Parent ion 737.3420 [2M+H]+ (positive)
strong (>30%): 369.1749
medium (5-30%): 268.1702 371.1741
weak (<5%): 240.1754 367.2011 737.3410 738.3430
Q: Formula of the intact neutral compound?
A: C20H24N4OS
Q: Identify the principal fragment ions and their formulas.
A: 369.1749 C20H25N4OS+; 268.1702 C18H22NO+
Q: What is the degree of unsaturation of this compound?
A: 11
Q: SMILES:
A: c1(C(=O)N2CC3CC4CC(C3)CC2C4)ccc(CSc2nnc[nH]2)cc1
Q: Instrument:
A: Bruker timsTOF Pro 2
Q: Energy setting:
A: 20/40/60 eV combined
Q: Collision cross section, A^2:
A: 282.3
